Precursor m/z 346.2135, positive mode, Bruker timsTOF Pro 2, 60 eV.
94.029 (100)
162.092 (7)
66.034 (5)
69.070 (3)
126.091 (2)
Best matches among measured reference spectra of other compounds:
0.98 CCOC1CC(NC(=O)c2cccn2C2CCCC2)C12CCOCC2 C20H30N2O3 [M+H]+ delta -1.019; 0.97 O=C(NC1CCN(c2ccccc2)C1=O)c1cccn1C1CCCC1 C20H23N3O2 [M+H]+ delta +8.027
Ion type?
[M+H]+
What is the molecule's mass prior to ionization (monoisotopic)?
345.2052
Possible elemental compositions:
C16H28FN3O4 (-0.5 ppm), C17H32NO4P (-1.9 ppm), C19H27N3O3 (+2.8 ppm), C17H29F2N3S (+3.5 ppm), C16H28F5NO (-8.3 ppm); 27 CHNOPSFCl formulas within 10 ppm
Formula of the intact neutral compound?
C19H27N3O3
Which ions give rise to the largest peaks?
162.092 C10H12NO+; 94.029 C5H4NO+; 66.034 C4H4N+
Groups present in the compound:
amide, pyrrolidine
Structure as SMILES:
C1C2COCCC2(C(=O)NC)CN1C(=O)c1cccn1C1CCCC1
Title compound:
(3aR,7aR)-2-(1-cyclopentyl-1H-pyrrole-2-carbonyl)-N-methyl-octahydropyrano[3,4-c]pyrrole-7a-carboxamide
